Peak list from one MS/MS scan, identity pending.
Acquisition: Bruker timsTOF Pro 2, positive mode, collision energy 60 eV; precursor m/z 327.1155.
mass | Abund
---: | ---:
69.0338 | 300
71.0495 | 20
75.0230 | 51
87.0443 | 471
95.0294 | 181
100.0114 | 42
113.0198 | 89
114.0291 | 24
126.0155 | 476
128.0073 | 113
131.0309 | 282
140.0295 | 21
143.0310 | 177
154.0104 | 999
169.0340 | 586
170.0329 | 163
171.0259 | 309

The [M+H]+ assignment implies a neutral mass of 327.1155 - 1.0073 = 326.1082 Da.
For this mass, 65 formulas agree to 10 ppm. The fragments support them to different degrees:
C15H16F2N2O4 +1.3 ppm, 100%
C10H14N8O5 -1.5 ppm, 96%
C9H20FN6O2PS -2.4 ppm, 100%
C10H20ClFN6OS -3.0 ppm, 99%
Equal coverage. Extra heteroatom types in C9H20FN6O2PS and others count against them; C15H16F2N2O4 stands (+1.3 ppm, RDBE 8).
Observed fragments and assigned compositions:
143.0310 C7H5F2O+, loss of C8H12N2O3
131.0309 C6H5F2O+, loss of C9H12N2O3
128.0073 C6H2F2O+, loss of C9H15N2O3
113.0198 C6H3F2+, loss of C9H14N2O4
95.0294 C6H4F+, loss of C9H13FN2O4
87.0443 C4H7O2+, loss of C11H10F2N2O2
69.0338 C4H5O+, loss of C11H12F2N2O3
This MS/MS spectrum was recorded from CCOC1(c2nnc(-c3c(F)ccc(OC)c3F)o2)CCOC1, which has the formula C15H16F2N2O4.
